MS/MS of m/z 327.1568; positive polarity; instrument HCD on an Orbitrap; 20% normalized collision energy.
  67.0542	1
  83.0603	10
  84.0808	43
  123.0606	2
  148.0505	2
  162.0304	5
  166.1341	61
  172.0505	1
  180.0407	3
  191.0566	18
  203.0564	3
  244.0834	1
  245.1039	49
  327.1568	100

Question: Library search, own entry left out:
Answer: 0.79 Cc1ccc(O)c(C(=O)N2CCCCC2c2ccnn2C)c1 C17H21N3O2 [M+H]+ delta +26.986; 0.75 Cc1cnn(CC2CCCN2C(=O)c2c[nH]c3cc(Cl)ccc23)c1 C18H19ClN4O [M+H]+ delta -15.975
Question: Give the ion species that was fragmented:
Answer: [M+H]+
Question: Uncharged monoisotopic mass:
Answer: 326.1491
Question: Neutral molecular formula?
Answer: C16H18N6O2
Question: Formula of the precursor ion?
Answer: C16H19N6O2+
Question: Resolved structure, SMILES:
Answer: Cc1cnn(C2CCN(C(=O)c3ccnc4[nH]c(=O)[nH]c34)CC2)c1
